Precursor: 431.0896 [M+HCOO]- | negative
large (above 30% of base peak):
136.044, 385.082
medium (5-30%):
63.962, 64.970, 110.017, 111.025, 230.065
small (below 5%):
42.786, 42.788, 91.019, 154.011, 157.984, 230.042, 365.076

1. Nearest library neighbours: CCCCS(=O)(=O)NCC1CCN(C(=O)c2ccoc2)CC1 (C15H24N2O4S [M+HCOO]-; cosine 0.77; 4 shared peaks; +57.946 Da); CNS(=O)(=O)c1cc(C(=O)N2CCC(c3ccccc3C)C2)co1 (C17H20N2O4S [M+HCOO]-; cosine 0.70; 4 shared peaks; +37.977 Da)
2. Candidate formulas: C16H20Cl2N4O3 (+0.4 ppm), C17H17F3N2O3S (+0.5 ppm), C11H18F3N6O2PS (+3.2 ppm), C14H25Cl2N2O4P (-3.9 ppm), C21H15N4O2P (-4.8 ppm); 92 CHNOPSFCl formulas within 5 ppm
3. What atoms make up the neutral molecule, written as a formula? C17H17F3N2O3S
4. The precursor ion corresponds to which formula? C18H18F3N2O5S-
5. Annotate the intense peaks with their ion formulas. 385.082 C17H16F3N2O3S-; 230.065 C10H13FNO2S-; 136.044 C4H10NO2S-; 64.970 HO2S-; 63.962 O2S-
6. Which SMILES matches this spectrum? Fc1cc(NC(=O)c2cc(S(=O)(=O)NC(C)CC)ccc2F)ccc1F
7. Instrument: Orbitrap ID-X
8. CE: stepped or merged NCE 15/20/60
